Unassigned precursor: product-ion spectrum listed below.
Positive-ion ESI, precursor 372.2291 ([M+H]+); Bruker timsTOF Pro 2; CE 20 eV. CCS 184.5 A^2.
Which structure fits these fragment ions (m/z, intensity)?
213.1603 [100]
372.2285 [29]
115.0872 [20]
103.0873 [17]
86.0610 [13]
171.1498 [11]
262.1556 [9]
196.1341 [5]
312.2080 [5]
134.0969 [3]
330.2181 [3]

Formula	C21H29N3O3
Smiles	CC(=O)N1CCN(C(=O)NC2Cc3ccccc3C2)CCC12CCOCC2
